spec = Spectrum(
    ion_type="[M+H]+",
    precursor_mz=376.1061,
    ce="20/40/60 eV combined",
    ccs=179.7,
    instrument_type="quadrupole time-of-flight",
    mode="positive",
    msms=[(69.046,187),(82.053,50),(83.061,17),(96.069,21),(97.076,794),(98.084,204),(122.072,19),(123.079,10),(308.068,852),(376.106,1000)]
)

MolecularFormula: C14H16F3N5O2S. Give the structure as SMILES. CN1CCN(S(=O)(=O)c2ccc(C(F)(F)F)nc2)CC1c1ncc[nH]1.
